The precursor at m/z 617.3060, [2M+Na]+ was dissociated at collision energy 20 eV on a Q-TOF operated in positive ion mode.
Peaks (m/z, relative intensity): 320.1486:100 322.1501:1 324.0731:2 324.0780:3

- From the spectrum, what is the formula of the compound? C16H19N5O
- Major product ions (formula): 320.1486 C16H19N5NaO+
